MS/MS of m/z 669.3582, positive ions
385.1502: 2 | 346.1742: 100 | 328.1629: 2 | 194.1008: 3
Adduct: [2M+Na]+. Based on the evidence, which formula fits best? C16H25N3O4. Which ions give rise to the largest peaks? 346.1742 C16H25N3NaO4+. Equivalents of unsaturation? 6. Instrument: Bruker timsTOF Pro 2. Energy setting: stepped 20/40/60 eV. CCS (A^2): 261.3.
